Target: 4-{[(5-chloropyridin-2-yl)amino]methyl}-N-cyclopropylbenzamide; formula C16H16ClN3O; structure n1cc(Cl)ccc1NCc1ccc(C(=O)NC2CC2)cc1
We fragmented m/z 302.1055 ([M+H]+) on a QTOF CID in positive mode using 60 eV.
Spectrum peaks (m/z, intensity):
strong, 30-100%: 130.066 128.063 127.055 90.047 89.039
medium, 5-30%: 118.042 117.071 117.058 111.996 105.070 103.055 77.039
